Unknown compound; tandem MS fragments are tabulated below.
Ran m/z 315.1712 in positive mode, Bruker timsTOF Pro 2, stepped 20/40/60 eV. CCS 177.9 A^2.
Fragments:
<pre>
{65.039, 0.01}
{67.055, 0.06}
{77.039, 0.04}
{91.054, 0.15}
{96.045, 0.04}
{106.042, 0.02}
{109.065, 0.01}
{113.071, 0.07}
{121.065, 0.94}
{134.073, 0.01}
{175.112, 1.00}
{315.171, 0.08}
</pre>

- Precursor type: [M+H]+
- Which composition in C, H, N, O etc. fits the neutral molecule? C18H22N2O3
- Identify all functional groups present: amide, methoxy, benzene ring
- Propose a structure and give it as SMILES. COc1cccc(C2(C(=O)NCc3cc(C)no3)CCCC2)c1
- State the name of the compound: 1-(3-methoxyphenyl)-N-[(3-methyl-1,2-oxazol-5-yl)methyl]cyclopentane-1-carboxamide
